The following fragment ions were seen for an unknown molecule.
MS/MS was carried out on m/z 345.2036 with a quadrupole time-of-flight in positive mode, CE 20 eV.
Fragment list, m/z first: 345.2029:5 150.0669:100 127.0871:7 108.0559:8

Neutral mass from [M+H]+: 345.2036 - 1.0073 = 344.1963 Da.
Mass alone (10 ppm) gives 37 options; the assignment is C17H24N6O2, error +0.7 ppm, RDBE 9.
Fragment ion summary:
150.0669 C7H8N3O+, loss of C10H17N3O
127.0871 C6H11N2O+, loss of C11H14N4O
108.0559 C5H6N3+, loss of C12H19N3O2
Cleavage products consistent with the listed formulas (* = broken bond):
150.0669 *C(=O)CCNc1ncccn1
127.0871 *c1c(C)nn(C)c1OC
108.0559 *CNc1ncccn1
Final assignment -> 1-[2-(5-methoxy-1,3-dimethyl-1H-pyrazol-4-yl)pyrrolidin-1-yl]-3-[(pyrimidin-2-yl)amino]propan-1-one, C17H24N6O2, COc1c(C2CCCN2C(=O)CCNc2ncccn2)c(C)nn1C
